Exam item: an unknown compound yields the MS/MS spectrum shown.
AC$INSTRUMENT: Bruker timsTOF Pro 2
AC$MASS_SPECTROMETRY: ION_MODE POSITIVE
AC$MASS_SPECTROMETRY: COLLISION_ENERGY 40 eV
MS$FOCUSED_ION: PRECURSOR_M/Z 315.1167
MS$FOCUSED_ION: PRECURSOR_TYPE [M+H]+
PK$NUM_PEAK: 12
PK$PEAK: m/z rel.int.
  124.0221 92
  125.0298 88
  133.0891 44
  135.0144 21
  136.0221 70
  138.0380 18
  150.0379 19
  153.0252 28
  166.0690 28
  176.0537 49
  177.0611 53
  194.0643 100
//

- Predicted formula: C17H18N2O2S
- Predicted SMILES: O=C(CN1CCCS(=O)c2ccccc21)Nc1ccccc1
- Compound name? 2-(1-oxo-2,3,4,5-tetrahydro-1lambda4,5-benzothiazepin-5-yl)-N-phenylacetamide
